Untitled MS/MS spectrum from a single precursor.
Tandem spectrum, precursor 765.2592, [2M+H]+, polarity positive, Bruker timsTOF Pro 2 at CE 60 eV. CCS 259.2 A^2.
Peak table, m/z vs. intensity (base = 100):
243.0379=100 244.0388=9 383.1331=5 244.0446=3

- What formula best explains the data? C17H17F3N4O3
- Give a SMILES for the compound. C1CC2CN(C(=O)c3ccc4c(c3)[nH]c(=O)n4CC(F)(F)F)CCN2C1=O
